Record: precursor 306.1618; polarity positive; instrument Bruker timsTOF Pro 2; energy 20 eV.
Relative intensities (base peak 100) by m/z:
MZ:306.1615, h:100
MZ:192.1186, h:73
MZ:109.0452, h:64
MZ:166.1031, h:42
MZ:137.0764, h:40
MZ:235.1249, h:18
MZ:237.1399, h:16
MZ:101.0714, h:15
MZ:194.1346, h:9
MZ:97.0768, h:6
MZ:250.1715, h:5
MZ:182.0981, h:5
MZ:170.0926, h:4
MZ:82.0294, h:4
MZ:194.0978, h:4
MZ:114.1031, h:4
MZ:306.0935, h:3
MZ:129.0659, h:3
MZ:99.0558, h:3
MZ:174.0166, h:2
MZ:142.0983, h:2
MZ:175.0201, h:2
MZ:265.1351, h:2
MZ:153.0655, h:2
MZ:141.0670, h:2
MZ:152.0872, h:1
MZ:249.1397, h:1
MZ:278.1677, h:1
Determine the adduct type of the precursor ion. [M+H]+. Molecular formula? C16H20FN3O2. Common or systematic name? 5-[({1-[1-(2-fluorophenyl)propan-2-yl]azetidin-3-yl}oxy)methyl]-3-methyl-1,2,4-oxadiazole. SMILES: Fc1ccccc1CC(C)N1CC(OCc2nc(C)no2)C1.
